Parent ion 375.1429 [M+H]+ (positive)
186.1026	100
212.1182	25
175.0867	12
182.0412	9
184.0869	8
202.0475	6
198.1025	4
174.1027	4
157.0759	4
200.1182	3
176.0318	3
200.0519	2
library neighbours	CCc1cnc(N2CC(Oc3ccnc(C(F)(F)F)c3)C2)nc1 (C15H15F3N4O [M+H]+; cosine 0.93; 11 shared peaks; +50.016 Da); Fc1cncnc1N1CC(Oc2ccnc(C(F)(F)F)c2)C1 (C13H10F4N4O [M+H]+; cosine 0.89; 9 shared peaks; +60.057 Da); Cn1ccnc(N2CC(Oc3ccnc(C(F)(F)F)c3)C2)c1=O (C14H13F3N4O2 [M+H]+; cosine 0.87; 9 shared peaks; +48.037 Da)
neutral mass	374.1354
formula	C19H17F3N4O
fragments	212.1182 C13H14N3+, 202.0475 C9H7F3NO+, 198.1025 C12H12N3+, 186.1026 C11H12N3+, 184.0869 C11H10N3+, 182.0412 C9H6F2NO+, 174.1027 C10H12N3+, 157.0759 C10H9N2+
groups	nitrile; pyridine; trifluoromethyl
smiles	N#Cc1cc2c(nc1N1CC(Oc3ccnc(C(F)(F)F)c3)C1)CCCC2
instrument	Orbitrap ID-X
collision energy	NCE 45
